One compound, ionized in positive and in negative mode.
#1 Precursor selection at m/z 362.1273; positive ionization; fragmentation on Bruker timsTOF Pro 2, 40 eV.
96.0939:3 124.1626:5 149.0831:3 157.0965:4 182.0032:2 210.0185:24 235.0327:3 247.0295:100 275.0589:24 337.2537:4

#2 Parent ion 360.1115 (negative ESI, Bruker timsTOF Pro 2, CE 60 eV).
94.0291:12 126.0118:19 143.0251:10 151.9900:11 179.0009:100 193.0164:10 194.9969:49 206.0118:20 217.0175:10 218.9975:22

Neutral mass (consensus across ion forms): 361.1200 from 362.1273 as [M+H]+; 361.1188 from 360.1115 as [M-H]-
Formula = C18H20ClN3O3
Fragments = from the [M-H]- precursor, 218.9975 C10H4ClN2O2-; 194.9969 C8H4ClN2O2-; 179.0009 C8H4ClN2O-; 126.0118 C6H5ClN-; 94.0291 C5H4NO-
Smiles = CC(C)NC(=O)c1ccc(Cl)cc1NC(=O)c1coc(C2CCC2)n1
